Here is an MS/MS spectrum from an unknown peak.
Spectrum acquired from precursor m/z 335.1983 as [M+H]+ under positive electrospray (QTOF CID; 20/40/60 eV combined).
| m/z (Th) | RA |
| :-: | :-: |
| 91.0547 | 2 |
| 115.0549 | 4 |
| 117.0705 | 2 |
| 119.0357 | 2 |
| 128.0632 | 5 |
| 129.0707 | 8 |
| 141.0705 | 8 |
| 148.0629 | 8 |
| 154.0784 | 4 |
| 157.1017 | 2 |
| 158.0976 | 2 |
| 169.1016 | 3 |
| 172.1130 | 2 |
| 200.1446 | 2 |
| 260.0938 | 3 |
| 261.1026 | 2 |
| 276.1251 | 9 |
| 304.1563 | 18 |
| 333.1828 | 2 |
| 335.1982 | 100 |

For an [M+H]+ ion, the uncharged species has mass 335.1983 - 1.0073 = 334.1910 Da.
30 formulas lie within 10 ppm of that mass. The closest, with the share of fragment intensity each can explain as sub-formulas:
C19H22N6 +1.3 ppm, 97%
C16H23FN6O -2.1 ppm, 85%
C18H26N2O4 +5.3 ppm, 92%
C19H27FN2S +9.4 ppm, 73%
Of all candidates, C19H22N6 explains the product ions best (+1.3 ppm, RDBE 12).
Product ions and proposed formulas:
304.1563 C18H18N5+, loss of methylamine (CH5N)
276.1251 C16H14N5+, loss of C3H9N
154.0784 C12H10+, loss of C7H13N6
148.0629 C6H6N5+, loss of C13H17N
141.0705 C11H9+, loss of C8H14N6
129.0707 C10H9+, loss of C9H14N6
128.0632 C10H8+, loss of C9H15N6
Explained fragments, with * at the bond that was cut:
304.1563 *CCC1(CC*)CN(c2ncnc3[nH]ncc23)Cc2ccccc21
Identified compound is 1'-methyl-2-{1H-pyrazolo[3,4-d]pyrimidin-4-yl}-2,3-dihydro-1H-spiro[isoquinoline-4,4'-piperidine]; C19H22N6; CN1CCC2(CC1)CN(c1ncnc3[nH]ncc13)Cc1ccccc12
